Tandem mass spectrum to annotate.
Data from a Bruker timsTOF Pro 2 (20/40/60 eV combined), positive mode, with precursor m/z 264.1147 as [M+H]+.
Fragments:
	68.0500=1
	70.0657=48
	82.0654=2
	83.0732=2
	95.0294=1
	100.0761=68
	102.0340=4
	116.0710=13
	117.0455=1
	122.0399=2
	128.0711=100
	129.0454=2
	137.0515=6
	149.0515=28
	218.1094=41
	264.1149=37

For [M+H]+ the neutral molecule weighs 264.1147 - 1.0073 = 263.1074.
15 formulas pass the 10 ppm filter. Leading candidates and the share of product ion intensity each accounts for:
C14H18NO2P -0.3 ppm, 74%
C13H14FN3O2 +1.6 ppm, 99%
C10H15F2N3O3 -2.8 ppm, 74%
C11H19FNO3P -4.7 ppm, 74%
C8H17N5O3S +8.4 ppm, 74%
In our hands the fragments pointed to C13H14FN3O2: +1.6 ppm, RDBE 8.
Consistent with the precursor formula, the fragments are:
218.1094 C12H13FN3+, loss of formic acid (or H2O + CO) (CH2O2)
149.0515 C8H6FN2+, loss of C5H9NO2
137.0515 C7H6FN2+, loss of C6H9NO2
128.0711 C6H10NO2+, loss of C7H5FN2
116.0710 C5H10NO2+, loss of C8H5FN2
100.0761 C5H10NO+, loss of C8H5FN2O
70.0657 C4H8N+, loss of C9H7FN2O2; pyrrolinium (proline/pyrrolidine immonium)
Give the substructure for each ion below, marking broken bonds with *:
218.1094 *C1CCCN1Cc1nc2c(F)cccc2[nH]1
149.0515 *Cc1nc2c(F)cccc2[nH]1
137.0515 *c1nc2c(F)cccc2[nH]1
128.0711 *CN1CCCC1C(=O)O
The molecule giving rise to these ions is O=C(O)C1CCCN1Cc1nc2c(F)cccc2[nH]1 (C13H14FN3O2).
